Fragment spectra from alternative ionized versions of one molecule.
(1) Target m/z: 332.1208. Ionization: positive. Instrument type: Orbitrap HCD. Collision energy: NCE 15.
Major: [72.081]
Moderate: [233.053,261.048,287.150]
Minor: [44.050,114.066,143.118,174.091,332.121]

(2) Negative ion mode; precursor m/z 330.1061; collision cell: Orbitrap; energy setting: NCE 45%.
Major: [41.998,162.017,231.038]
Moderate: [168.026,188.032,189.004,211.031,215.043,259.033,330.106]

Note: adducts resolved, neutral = 331.1135 from 332.1208 as [M+H]+; 331.1134 from 330.1061 as [M-H]-.
formula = C14H16F3N3O3
fragments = from the [M+H]+ precursor, 261.048 C10H8F3N2O3+, 233.053 C9H8F3N2O2+, 143.118 C7H15N2O+, 72.081 C4H10N+
smiles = CC(NC(=O)c1c[nH]c(=O)c(C(F)(F)F)c1)C(=O)N1CCCC1
name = 6-oxo-N-[(2S)-1-oxo-1-(pyrrolidin-1-yl)propan-2-yl]-5-(trifluoromethyl)-1,6-dihydropyridine-3-carboxamide
